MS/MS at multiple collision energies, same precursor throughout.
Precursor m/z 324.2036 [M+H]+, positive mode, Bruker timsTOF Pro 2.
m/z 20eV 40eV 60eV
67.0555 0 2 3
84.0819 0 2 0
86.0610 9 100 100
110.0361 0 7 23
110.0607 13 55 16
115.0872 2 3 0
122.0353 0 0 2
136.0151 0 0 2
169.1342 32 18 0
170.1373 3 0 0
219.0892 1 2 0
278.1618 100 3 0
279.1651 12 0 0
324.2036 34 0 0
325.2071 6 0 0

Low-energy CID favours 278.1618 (C13H20N5O2+), whereas high-energy CID favours 86.0610 (C4H8NO+).
Question: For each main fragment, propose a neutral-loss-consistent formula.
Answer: 278.1618 C13H20N5O2+; 169.1342 C9H17N2O+; 110.0607 C6H8NO+; 110.0361 C4H4N3O+; 86.0610 C4H8NO+
Question: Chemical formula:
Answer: C15H25N5O3
Question: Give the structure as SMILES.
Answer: CCOC(=O)c1ncn(C2CCN(C(=O)N(C)CC)CC2)c1N
